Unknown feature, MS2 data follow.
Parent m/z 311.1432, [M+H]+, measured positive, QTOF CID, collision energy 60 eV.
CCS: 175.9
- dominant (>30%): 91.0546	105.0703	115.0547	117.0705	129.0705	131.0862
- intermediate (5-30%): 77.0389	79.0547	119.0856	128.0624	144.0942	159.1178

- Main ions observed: 129.0705 C10H9+; 117.0705 C9H9+; 115.0547 C9H7+; 105.0703 C8H9+; 91.0546 C7H7+
- The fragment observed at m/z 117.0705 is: C9H9+
- Suggest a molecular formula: C15H22N2O3S
- Please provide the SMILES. CNS(=O)(=O)CC(=O)N1CCC(c2ccccc2C)CC1
